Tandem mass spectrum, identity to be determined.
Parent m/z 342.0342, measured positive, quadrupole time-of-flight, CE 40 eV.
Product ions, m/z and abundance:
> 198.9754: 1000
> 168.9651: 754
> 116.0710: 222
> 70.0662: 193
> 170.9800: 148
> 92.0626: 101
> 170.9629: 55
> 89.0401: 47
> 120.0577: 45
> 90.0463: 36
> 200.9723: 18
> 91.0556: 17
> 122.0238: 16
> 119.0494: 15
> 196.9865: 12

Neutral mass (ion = [M+H]+): 342.0342 - 1.0073 = 341.0269 Da.
Allowing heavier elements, C14H16BrNO4 fits at +1.9 ppm (RDBE 7).
Sub-formulas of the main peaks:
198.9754 C8H8BrO+, loss of C6H9NO3
170.9800 C7H8Br+, loss of C7H9NO4
168.9651 C7H6Br+, loss of C7H11NO4
116.0710 C5H10NO2+, loss of C9H7BrO2
92.0626 C7H8+, loss of C7H9BrNO4
89.0401 C7H5+, loss of C7H12BrNO4
70.0662 C4H8N+, loss of C10H9BrO4; pyrrolinium (proline/pyrrolidine immonium)
These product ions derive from COc1ccc(Br)cc1CC(=O)N1CCCC1C(=O)O, molecular formula C14H16BrNO4.
Some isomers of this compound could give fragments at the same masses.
